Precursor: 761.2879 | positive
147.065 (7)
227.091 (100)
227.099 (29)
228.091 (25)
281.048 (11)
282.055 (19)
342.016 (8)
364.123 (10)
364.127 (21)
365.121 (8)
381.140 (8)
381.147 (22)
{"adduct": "[2M+H]+", "neutral_mass": "380.1397", "formula": "C19H17FN6O2", "smiles": "c1cccc2c1c(=O)n(CC)c1nnc(CNc3ccc(C(N)=O)c(F)c3)n21", "instrument": "Bruker timsTOF Pro 2", "collision_energy": "40 eV", "ccs": "251.8"}
